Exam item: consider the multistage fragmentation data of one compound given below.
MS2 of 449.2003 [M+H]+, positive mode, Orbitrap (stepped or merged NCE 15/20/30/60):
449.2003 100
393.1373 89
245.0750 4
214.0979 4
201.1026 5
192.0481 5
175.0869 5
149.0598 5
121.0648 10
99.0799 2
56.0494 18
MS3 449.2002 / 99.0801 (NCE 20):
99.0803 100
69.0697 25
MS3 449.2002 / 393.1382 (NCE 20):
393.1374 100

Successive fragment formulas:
C25H29N4O2S+, minus C4H8 gives C21H21N4O2S+
So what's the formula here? C25H28N4O2S
Proposed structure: COc1ccc(-n2c(C(C)(C)C)csc2=Nc2c(C)n(C)n(-c3ccccc3)c2=O)cc1
